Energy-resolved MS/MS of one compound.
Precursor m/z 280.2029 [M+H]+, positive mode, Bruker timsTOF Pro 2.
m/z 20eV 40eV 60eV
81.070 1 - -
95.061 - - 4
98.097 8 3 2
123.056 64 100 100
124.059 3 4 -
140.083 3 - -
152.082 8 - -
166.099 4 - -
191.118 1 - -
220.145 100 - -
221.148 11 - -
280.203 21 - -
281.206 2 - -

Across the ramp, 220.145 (C12H18N3O+) is the base peak at the low end and 123.056 (C6H7N2O+) at the high end.
Formula: C15H25N3O2
Smiles: CCCOC1CCCN(C(=O)c2n[nH]c(C)c2C)CC1
